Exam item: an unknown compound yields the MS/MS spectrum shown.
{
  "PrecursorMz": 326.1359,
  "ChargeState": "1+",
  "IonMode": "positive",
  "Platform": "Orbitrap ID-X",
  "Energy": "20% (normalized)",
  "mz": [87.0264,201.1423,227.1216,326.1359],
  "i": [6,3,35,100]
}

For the [M+H]+ case the neutral comes to 326.1359 - 1.0073 = 325.1286 Da.
Candidates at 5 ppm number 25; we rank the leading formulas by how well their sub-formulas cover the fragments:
C15H23N3OS2 +1.1 ppm, 100%
C12H24FN3O2S2 -2.4 ppm, 100%
C12H21F2N3O3S +4.5 ppm, 100%
Tied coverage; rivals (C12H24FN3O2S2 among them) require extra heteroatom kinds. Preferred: C15H23N3OS2, +1.1 ppm, RDBE 6.
Major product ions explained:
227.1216 C11H19N2OS+, loss of C4H5NS
87.0264 C4H7S+, loss of C11H17N3OS
Pieces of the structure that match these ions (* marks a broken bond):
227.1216 *C(=O)NCC1CCN(C2CCSC2)CC1
87.0264 *C1CCSC1
So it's O=C(NCC1CCN(C2CCSC2)CC1)Nc1cccs1, which fits C15H23N3OS2.
